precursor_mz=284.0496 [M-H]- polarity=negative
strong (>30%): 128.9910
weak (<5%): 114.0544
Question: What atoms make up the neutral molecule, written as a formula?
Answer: C13H13ClFNO3
Question: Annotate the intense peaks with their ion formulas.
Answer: 128.9910 C6H3ClF-
Question: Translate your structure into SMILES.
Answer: CC1(C(=O)O)CCN(C(=O)c2cc(Cl)ccc2F)C1
Question: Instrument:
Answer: Bruker timsTOF Pro 2
Question: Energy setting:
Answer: 40 eV
Question: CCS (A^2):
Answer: 165.4
